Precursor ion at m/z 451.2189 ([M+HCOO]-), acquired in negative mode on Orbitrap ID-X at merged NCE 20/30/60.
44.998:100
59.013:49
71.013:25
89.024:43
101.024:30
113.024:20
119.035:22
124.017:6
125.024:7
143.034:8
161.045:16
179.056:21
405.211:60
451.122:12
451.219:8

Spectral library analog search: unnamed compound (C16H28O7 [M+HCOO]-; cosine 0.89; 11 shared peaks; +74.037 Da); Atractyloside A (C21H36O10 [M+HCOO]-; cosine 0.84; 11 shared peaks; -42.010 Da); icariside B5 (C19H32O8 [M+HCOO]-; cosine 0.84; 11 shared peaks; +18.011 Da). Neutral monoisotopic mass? 406.2203. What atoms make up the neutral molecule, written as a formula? C19H34O9. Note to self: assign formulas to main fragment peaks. 405.211 C19H33O9-, 59.013 C2H3O2-, 44.998 CHO2-. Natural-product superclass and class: Terpenoids; Apocarotenoids. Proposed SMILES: CC(O)C=CC1(O)C(C)C(OC2OC(CO)C(O)C(O)C2O)C(O)CC1(C)C.
